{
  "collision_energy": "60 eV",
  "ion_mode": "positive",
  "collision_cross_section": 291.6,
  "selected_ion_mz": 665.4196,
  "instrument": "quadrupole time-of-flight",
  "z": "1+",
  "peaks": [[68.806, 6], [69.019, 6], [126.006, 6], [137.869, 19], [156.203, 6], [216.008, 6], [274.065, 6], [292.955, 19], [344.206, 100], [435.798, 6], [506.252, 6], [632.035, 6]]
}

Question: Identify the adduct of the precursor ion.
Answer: [2M+Na]+
Question: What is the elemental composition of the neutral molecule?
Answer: C16H27N5O2
Question: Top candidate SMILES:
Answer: C(=O)(NCc1n[nH]c(C(C)(C)C)n1)N1CCC2(CCOCC2)C1
